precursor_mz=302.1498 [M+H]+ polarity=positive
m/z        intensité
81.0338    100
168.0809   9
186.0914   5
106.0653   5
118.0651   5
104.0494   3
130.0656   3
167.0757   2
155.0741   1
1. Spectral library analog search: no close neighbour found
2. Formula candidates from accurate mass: C16H19N3O3 (-0.4 ppm), C13H26ClF2NS (-5.7 ppm), C14H16FN7 (-8.6 ppm); 30 CHNOPSFCl formulas within 10 ppm
3. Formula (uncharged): C16H19N3O3
4. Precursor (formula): C16H20N3O3+
5. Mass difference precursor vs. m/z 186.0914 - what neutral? C4H8N2O2
6. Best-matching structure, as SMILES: CCNC(=O)NC(=O)CN(Cc1ccco1)c1ccccc1
7. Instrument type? Bruker timsTOF Pro 2
8. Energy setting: 40 eV
9. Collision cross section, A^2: 169.4
